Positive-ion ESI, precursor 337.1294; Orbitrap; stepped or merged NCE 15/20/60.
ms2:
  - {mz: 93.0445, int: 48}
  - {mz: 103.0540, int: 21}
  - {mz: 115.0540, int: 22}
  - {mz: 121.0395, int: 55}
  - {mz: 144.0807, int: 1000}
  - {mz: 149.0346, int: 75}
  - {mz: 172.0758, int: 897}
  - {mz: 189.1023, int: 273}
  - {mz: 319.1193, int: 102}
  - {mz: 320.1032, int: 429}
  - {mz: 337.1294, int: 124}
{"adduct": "[M+H]+", "fragments": "320.1032 C18H14N3O3+, 172.0758 C11H10NO+, 144.0807 C10H10N+", "formula": "C18H16N4O3", "smiles": "Cn1c(=O)c(CNC(=O)c2cccnc2C(N)=O)cc2ccccc21"}
